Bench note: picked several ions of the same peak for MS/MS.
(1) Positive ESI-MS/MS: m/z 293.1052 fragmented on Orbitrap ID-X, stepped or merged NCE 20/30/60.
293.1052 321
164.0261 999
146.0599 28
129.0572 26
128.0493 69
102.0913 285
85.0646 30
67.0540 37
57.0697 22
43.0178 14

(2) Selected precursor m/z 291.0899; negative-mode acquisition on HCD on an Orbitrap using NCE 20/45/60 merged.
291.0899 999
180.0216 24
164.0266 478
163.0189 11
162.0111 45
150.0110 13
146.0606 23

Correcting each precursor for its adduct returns 292.0979 from 293.1052 as [M+H]+, 292.0972 from 291.0899 as [M-H]-.
- Neutral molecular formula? C15H17ClN2O2
- Fragment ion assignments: from the [M+H]+ precursor, 164.0261 C9H7ClN+, 128.0493 C9H6N+, 102.0913 C5H12NO+, 67.0540 C5H7+
- Enter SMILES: O=C(Cc1c[nH]c2cc(Cl)ccc12)NCC1CCOC1
